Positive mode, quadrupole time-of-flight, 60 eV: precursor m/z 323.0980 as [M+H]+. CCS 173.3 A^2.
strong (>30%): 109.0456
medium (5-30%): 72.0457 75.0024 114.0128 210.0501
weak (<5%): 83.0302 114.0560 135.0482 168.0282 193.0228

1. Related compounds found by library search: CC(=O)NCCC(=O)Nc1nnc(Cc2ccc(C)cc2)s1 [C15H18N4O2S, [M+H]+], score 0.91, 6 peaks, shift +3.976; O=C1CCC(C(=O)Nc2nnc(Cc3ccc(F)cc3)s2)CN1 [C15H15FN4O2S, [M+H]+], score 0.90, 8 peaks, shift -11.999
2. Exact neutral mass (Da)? 322.0900
3. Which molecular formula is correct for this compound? C14H15FN4O2S
4. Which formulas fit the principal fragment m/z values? 210.0501 C9H9FN3S+; 193.0228 C9H6FN2S+; 109.0456 C7H6F+; 72.0457 C3H6NO+
5. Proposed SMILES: CC(=O)NCCC(=O)Nc1nnc(Cc2ccccc2F)s1
